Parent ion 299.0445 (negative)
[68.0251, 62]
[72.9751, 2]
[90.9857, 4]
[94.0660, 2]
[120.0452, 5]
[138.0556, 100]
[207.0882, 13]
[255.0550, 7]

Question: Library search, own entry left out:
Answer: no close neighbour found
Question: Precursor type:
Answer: [M-H]-
Question: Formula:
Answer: C10H12N4O5S
Question: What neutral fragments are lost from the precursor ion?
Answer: CO2 (carbon dioxide) to 255.0550
Question: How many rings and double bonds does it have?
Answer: 7
Question: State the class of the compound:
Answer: Organic acids and derivatives > Carboxylic acids and derivatives > Amino acids, peptides, and analogues
Question: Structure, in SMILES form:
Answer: CC1(Cn2ccnn2)C(C(=O)O)N2C(=O)CC2S1(=O)=O
Question: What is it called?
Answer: Tazobactam
Question: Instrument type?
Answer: Orbitrap ID-X
Question: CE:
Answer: NCE 20
